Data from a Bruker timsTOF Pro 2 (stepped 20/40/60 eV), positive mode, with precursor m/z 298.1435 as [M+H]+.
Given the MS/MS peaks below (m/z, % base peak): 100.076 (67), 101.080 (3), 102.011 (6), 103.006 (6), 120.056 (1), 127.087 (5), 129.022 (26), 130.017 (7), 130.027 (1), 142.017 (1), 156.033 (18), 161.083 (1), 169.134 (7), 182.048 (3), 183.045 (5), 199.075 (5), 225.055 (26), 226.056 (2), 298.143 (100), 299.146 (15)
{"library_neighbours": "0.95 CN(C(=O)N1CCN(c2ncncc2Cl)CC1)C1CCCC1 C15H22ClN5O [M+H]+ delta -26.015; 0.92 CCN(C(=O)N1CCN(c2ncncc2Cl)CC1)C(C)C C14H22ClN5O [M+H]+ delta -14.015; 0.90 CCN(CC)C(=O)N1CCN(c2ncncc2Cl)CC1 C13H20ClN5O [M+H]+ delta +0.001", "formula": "C13H20ClN5O", "groups": "urea; piperazine; pyrimidine; aryl chloride", "smiles": "CC(C)N(C)C(=O)N1CCN(c2ncncc2Cl)CC1", "name": "4-(5-chloropyrimidin-4-yl)-N-methyl-N-(propan-2-yl)piperazine-1-carboxamide"}
